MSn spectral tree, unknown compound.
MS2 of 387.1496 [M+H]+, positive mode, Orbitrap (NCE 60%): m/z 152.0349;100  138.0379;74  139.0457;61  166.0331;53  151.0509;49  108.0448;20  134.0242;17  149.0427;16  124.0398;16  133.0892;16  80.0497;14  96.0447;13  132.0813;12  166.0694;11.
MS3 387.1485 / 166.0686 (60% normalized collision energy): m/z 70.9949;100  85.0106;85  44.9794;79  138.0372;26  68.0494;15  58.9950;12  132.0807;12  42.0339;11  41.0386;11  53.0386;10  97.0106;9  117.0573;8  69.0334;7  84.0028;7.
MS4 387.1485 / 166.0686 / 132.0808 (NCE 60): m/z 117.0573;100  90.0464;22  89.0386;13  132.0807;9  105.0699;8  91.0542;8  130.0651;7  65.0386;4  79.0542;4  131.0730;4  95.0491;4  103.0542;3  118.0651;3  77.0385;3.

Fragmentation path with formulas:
C19H23N4O3S+, minus C10H11N3O3 gives C9H12NS+, minus H2S gives C9H10N+
Deduce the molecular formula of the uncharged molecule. C19H22N4O3S. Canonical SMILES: Cc1nc(C2CCC2)sc1CC(=O)N1CC2CC1C2c1ocnc1C(N)=O.
